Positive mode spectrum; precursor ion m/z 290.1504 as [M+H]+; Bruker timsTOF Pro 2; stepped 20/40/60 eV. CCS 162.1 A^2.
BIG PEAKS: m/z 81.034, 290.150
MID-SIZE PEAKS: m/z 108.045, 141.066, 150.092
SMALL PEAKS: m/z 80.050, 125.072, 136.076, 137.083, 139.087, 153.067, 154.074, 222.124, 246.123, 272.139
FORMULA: C15H19N3O3
SMILES: Cn1c(CN(Cc2ccco2)C2CC2)cc(=O)n(C)c1=O
